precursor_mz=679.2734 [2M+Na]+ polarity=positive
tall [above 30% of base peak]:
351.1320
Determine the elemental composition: C18H20N2O4. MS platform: Bruker timsTOF Pro 2. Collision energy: 40 eV. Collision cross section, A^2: 235.8.
